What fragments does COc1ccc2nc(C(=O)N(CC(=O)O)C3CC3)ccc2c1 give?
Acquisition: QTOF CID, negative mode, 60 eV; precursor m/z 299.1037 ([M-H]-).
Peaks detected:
MZ = 157.054, I = 23, ion = C10H7NO-; MZ = 169.055, I = 4, ion = C11H7NO-; MZ = 170.061, I = 100; MZ = 182.049, I = 45, ion = C11H6N2O-; MZ = 183.056, I = 87, ion = C11H7N2O-; MZ = 184.079, I = 6; MZ = 195.056, I = 7; MZ = 197.074, I = 10, ion = C12H9N2O-
CCS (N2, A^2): 187.3
